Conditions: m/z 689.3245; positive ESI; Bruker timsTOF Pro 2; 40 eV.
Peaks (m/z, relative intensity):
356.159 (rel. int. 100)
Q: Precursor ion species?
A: [2M+Na]+
Q: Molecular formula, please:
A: C17H23N3O4
Q: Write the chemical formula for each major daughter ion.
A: 356.159 C17H23N3NaO4+
